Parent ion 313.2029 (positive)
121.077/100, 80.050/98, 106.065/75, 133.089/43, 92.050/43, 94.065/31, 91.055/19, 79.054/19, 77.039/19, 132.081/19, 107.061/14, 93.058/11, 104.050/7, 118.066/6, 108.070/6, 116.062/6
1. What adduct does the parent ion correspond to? [M+H]+
2. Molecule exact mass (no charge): 312.1950
3. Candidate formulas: C18H24N4O (+2.0 ppm), C8H22F2N10O (+3.2 ppm), C18H32S2 (+3.5 ppm), C17H29ClN2O (-3.9 ppm); 20 CHNOPSFCl formulas within 10 ppm
4. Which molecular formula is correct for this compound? C18H24N4O
5. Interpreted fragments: 133.089 C9H11N+, 121.077 C7H9N2+, 106.065 C7H8N+, 94.065 C6H8N+, 92.050 C6H6N+, 91.055 C7H7+, 80.050 C5H6N+, 79.054 C6H7+
6. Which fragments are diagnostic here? 91.055 = benzyl/tropylium; 77.039 = phenyl
7. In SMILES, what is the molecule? CC(C)Nc1cccc(CNC(=O)N(C)Cc2ccncc2)c1
8. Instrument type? Bruker timsTOF Pro 2
9. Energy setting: 60 eV
10. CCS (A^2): 169.4
